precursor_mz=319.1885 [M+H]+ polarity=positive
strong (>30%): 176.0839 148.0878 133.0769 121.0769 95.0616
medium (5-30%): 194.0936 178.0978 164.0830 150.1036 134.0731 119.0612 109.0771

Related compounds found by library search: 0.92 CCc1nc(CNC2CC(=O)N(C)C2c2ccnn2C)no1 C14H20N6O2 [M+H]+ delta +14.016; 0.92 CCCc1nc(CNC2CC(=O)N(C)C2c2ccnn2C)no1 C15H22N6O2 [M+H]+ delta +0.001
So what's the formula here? C15H22N6O2
MS2 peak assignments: 194.0936 C9H12N3O2+, 176.0839 C9H10N3O+, 148.0878 C8H10N3+, 134.0731 C7H8N3+, 133.0769 C8H9N2+, 121.0769 C7H9N2+, 119.0612 C7H7N2+, 95.0616 C5H7N2+
Seeing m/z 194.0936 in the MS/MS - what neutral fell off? C6H11N3
Which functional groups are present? lactam; secondary amine; pyrazole
Enter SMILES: CC(C)c1nc(CNC2CC(=O)N(C)C2c2ccnn2C)no1
MS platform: Bruker timsTOF Pro 2
CE: 40 eV
Collision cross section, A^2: 179.8
